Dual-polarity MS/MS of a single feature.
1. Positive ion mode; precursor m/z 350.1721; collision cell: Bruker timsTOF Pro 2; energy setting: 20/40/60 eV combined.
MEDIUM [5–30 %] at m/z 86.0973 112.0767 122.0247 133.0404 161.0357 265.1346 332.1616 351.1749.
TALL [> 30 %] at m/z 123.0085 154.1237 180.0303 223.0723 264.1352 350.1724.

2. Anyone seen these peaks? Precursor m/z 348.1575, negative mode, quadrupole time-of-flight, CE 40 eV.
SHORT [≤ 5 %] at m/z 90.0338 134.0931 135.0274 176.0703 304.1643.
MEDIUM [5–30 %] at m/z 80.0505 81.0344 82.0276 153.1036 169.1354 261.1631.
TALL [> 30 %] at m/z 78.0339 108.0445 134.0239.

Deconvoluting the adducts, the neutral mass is 349.1648 from 350.1721 as [M+H]+; 349.1648 from 348.1575 as [M-H]-.
Formula	C17H23N3O5
Fragments	from the [M+H]+ precursor, 264.1352 C13H18N3O3+; 223.0723 C10H11N2O4+; 180.0303 C8H6NO4+; 154.1237 C9H16NO+; 112.0767 C6H10NO+
Smiles	CCCN1CCN(C(=O)c2cccn(CC(=O)O)c2=O)C(C)(C)C1=O
